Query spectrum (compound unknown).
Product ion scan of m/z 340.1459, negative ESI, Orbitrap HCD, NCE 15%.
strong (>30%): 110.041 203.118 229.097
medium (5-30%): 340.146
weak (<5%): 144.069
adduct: [M-H]-
formula: C19H20FN3O2
smiles: O=C(CC)N1CCc2ccc(NC(=O)Nc3ccccc3F)cc2C1
